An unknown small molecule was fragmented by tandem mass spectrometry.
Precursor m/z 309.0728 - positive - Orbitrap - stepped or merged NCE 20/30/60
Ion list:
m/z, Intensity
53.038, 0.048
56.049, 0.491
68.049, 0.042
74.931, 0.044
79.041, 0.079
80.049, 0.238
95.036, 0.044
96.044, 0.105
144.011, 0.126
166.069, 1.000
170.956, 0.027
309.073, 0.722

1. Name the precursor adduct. [M+H]+
2. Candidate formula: C14H16N2O2S2
3. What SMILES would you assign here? O=S(=O)(c1cccnc1)N1CCC(c2ccsc2)CC1
